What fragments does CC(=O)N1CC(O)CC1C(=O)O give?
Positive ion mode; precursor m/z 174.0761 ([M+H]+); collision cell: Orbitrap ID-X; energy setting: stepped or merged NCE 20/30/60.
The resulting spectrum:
(43.0177 8) "C2H3O+"
(58.0649 11) "C3H8N+"
(68.0492 38) "C4H6N+"
(86.0597 100) "C4H8NO+"
(128.0704 43) "C6H10NO2+"
(132.0653 15) "C5H10NO3+"
(174.0760 3) "C7H12NO4+"
